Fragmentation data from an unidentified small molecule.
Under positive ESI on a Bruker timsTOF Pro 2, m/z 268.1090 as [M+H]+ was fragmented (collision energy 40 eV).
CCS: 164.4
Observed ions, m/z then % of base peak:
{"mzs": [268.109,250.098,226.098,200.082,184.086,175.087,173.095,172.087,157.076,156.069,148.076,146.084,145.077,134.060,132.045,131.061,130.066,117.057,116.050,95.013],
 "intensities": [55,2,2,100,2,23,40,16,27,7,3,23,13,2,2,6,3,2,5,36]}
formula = C15H13N3O2
smiles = c1cnc(-c2cccc(NC(=O)c3ccco3)c2)n1C
